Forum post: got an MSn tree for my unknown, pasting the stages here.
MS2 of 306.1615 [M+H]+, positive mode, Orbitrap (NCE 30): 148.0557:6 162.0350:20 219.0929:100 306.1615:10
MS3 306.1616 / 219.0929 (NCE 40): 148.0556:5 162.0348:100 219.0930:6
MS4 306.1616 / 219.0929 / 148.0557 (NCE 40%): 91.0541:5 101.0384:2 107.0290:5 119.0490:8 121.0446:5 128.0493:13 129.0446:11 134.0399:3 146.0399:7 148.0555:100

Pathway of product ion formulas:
C16H21FN3O2+, minus C4H9NO gives C12H12FN2O+
{"formula": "C16H20FN3O2", "smiles": "O=C(NCCCN1CCOCC1)c1cc2cc(F)ccc2[nH]1"}
